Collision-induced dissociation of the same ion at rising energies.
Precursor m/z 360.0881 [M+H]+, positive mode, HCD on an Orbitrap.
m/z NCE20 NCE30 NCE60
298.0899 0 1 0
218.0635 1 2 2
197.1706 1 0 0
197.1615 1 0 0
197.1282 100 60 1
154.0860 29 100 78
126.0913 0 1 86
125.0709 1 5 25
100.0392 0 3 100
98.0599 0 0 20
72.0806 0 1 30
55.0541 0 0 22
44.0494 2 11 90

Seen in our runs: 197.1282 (C10H17N2O2+) tops the low-energy scan, 100.0392 (C4H6NO2+) tops the high-energy scan.
Q: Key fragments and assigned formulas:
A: 197.1282 C10H17N2O2+; 154.0860 C8H12NO2+; 126.0913 C7H12NO+; 125.0709 C6H9N2O+; 100.0392 C4H6NO2+; 98.0599 C5H8NO+; 72.0806 C4H10N+; 55.0541 C4H7+
Q: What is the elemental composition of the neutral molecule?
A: C15H19Cl2N3O3
Q: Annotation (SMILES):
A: CN1CC(C(=O)NC(C)(C)COc2ncc(Cl)cc2Cl)CC1=O
